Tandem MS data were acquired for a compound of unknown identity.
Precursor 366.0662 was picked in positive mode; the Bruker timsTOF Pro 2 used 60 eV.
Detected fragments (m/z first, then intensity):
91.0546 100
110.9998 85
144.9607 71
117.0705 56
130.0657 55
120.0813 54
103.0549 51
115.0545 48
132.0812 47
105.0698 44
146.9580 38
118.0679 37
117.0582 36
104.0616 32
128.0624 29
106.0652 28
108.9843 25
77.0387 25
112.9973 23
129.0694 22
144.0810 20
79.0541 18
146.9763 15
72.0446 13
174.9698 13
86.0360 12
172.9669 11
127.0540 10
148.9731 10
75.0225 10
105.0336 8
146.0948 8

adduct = [M+H]+
formula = C18H17Cl2NO3
smiles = O=C(COc1cc(Cl)ccc1Cl)N1CCOC(c2ccccc2)C1
name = 2-(2,5-dichlorophenoxy)-1-(2-phenylmorpholin-4-yl)ethan-1-one
